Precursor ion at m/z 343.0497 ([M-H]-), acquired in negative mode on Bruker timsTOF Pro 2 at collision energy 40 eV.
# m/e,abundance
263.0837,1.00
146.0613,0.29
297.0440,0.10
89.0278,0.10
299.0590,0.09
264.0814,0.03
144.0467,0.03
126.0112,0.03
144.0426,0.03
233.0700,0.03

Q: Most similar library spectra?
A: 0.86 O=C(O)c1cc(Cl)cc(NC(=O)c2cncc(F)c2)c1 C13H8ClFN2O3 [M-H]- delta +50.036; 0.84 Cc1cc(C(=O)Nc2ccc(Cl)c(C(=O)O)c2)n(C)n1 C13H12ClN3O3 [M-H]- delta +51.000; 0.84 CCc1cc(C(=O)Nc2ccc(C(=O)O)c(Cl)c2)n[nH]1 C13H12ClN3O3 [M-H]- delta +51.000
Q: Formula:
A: C17H13ClN2O4
Q: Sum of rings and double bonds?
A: 12
Q: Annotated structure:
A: O=C1CCc2cc(C(=O)Nc3cc(Cl)cc(C(=O)O)c3)ccc2N1
